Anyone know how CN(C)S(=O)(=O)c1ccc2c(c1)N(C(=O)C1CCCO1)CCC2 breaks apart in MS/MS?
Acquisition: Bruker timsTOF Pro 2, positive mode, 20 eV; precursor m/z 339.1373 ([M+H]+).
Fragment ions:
# STRONG [> 30 %]
241.101
# MEDIUM [5–30 %]
71.049 132.081 212.107 243.098 339.138
# WEAK [≤ 5 %]
196.043 216.048 228.102 230.118 234.059
